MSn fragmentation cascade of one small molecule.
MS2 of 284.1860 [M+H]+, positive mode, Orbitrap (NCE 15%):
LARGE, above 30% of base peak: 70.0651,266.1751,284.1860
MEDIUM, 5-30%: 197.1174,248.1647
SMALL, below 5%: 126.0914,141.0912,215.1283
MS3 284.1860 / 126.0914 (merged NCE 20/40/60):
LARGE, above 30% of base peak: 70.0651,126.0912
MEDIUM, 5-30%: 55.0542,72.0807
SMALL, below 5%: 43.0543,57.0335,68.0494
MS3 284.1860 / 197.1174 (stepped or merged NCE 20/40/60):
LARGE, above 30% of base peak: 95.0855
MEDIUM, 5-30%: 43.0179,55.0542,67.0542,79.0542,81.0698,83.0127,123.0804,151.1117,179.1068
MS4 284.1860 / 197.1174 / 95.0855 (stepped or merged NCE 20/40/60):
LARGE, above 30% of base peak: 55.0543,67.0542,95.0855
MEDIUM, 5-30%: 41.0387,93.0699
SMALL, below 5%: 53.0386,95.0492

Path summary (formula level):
C15H26NO4+, minus C8H14O3 gives C7H12NO+
C15H26NO4+, minus C4H9NO gives C11H17O3+, minus C4H6O3 gives C7H11+
Formula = C15H25NO4
Class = Organic oxygen compounds > Organooxygen compounds > Carbonyl compounds
Smiles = CC(C(=O)CCCCC(O)C(C)O)C(=O)N1C=CCC1
